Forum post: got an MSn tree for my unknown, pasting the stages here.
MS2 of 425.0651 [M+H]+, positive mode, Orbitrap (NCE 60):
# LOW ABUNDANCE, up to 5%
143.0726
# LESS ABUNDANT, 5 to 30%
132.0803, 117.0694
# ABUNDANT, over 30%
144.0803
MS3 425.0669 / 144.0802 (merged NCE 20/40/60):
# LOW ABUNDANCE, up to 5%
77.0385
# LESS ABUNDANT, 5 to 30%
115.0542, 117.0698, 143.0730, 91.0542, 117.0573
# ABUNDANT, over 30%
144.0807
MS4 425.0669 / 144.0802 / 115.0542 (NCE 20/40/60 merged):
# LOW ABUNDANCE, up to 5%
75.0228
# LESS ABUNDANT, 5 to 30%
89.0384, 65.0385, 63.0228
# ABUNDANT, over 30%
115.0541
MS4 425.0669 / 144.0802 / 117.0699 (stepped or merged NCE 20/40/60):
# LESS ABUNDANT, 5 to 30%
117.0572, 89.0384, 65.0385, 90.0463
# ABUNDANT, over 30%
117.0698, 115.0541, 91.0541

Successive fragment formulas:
C18H21N2O4S3+, minus C8H11NO4S3 gives C10H10N+, minus CH3N gives C9H7+
C18H21N2O4S3+, minus C8H11NO4S3 gives C10H10N+, minus CHN gives C9H9+
formula: C18H20N2O4S3
smiles: O=S1(=O)CC(NCCc2c[nH]c3ccccc23)C(S(=O)(=O)c2cccs2)C1
